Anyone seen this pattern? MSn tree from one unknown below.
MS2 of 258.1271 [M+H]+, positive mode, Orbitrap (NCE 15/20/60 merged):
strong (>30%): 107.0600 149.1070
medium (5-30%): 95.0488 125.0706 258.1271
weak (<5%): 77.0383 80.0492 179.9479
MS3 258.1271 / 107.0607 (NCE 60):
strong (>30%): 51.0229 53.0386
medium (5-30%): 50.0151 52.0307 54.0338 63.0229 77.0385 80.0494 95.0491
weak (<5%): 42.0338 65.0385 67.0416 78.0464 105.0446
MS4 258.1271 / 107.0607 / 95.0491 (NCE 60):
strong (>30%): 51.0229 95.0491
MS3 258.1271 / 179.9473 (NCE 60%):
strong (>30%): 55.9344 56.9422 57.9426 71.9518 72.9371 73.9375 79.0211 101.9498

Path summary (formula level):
C11H20N3O2S+, minus C5H13NO2S gives C6H7N2+
FORMULA: C11H19N3O2S
SMILES: CCS(=O)(=O)NC(C)c1cc2n(n1)CCCC2
